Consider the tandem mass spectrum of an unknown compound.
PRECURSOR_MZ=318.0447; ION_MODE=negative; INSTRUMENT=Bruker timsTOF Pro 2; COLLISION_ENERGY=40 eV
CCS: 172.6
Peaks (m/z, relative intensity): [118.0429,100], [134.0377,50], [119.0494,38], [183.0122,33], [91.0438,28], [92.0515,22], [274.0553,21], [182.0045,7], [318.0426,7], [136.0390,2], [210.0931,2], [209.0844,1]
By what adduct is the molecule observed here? [M-H]-
Uncharged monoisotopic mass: 319.0514
Elemental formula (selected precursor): C15H12NO5S-
Top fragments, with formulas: 183.0122 C8H7O3S-, 118.0429 C8H6O-, 91.0438 C6H5N-
m/z 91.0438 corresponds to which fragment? C6H5N-
If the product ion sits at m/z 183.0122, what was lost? C7H5NO2
Anyone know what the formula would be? C15H13NO5S
rdbe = 10
Functional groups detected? carboxylic acid, aniline nitrogen, sulfonamide, benzene ring
Inferred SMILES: C1COc2ccc(S(=O)(=O)Nc3cccc(C(=O)O)c3)cc21
Compound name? 3-(2,3-dihydro-1-benzofuran-5-sulfonamido)benzoic acid
